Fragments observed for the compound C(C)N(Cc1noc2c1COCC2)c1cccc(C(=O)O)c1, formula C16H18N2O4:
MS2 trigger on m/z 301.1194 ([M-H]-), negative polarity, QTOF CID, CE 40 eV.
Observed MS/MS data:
strong (>30%): 94.030 [C5H4NO-] 104.051 [C7H6N-] 118.066 [C8H8N-] 164.072 [C9H10NO2-]
medium (5-30%): 92.050 [C6H6N-] 120.022 [C7H4O2-] 146.025 [C8H4NO2-] 148.041 [C8H6NO2-]
Ion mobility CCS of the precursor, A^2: 170.4
